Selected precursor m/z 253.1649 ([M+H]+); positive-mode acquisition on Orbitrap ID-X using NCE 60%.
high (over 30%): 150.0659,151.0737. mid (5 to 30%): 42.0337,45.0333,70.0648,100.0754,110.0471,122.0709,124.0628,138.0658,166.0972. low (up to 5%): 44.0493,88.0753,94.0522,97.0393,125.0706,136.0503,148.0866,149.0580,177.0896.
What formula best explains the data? C12H20N4O2. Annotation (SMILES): COc1c(C)ncnc1N1CCN(CCO)CC1.
